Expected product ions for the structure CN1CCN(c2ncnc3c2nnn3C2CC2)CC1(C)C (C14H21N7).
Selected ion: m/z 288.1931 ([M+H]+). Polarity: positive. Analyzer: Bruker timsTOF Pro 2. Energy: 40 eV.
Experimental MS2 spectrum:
strong (>30%): 133.063 146.073 160.084 173.085 186.102 188.107 231.136 [C11H15N6+] 257.151 [C13H17N6+]
medium (5-30%): 175.100
Ion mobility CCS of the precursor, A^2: 171.9
